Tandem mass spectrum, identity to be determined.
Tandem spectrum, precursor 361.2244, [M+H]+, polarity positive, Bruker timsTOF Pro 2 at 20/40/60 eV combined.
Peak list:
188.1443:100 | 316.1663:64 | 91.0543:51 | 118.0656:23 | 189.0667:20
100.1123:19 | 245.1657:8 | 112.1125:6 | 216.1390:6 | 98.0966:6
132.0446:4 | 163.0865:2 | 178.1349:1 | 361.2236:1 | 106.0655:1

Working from [M+H]+: M = 361.2244 - 1.0073 = 360.2171 Da.
Formula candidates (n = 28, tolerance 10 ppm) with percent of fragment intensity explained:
C19H28N4O3 +2.7 ppm, 100%
C17H30F2N4S +3.3 ppm, 87%
C13H29N8O2P +5.6 ppm, 92%
C12H25FN10O2 +7.0 ppm, 92%
C19H28N4O3 is favoured by the fragmentation data (+2.7 ppm; RDBE 8).
My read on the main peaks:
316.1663 C17H22N3O3+, loss of dimethylamine or ethylamine (C2H7N)
245.1657 C15H21N2O+, loss of C4H8N2O2
216.1390 C14H18NO+, loss of C5H11N3O2
189.0667 C10H9N2O2+, loss of C9H20N2O
188.1443 C13H18N+, loss of C6H11N3O3
118.0656 C8H8N+, loss of C11H21N3O3
112.1125 C7H14N+, loss of C12H15N3O3
100.1123 C6H14N+, loss of C13H15N3O3
91.0543 C7H7+, loss of C12H22N4O3; benzyl/tropylium
Formula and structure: C19H28N4O3; CCNC(=O)NC(=O)CNC(C(=O)N1CCC(C)CC1)c1ccccc1
